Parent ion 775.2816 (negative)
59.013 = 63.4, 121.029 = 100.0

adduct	[M+HCOO]-
formula	C37H46O15
fragments	59.013 C2H3O2-
diagnostic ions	59.013 = acetate or sugar cross-ring ion
rdbe	15
class	Carboxylic acids and derivatives
smiles	C1(OC(C)=O)C(C)CC2(OC(C)=O)C1C(OC(C)=O)C(=C)C(OC(C)=O)C(OC(=O)c1ccccc1)C(OC(C)=O)C(C)(C)C1OC2(O)C(C)C1=O
name	Kansuinin A
reported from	Euphorbia kansui
instrument	Orbitrap ID-X
collision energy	NCE 60%
